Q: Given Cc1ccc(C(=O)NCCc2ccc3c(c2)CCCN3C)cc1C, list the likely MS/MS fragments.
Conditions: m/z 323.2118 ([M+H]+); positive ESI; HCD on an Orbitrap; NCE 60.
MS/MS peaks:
146.096 100 C10H12N+
133.064 89 C9H9O+
174.127 73 C12H16N+
159.104 36 C11H13N+
105.070 34 C8H9+
133.076 15
123.080 14
172.112 12 C12H14N+
158.096 11 C11H12N+
79.054 6
144.080 3 C10H10N+
103.054 3 C8H7+
160.112 3 C11H14N+
131.073 3 C9H9N+
